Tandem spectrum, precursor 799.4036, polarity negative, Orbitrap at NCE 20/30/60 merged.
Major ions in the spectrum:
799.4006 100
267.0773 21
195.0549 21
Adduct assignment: [M+Cl]-
What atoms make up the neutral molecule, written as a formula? C41H64O13
Which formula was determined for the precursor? C41H64ClO13-
Count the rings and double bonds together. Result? 10
Pathway, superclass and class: Terpenoids > Steroids
Functional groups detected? lactone, alcohol, glycoside, steroid-type tetracycle
In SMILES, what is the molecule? CC1OC(OC2C(O)CC(OC3C(O)CC(OC4CCC5(C)C(CCC6C5CCC5(C)C(C7=CC(=O)OC7)CCC65O)C4)OC3C)OC2C)CC(O)C1O
Title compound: digitoxin
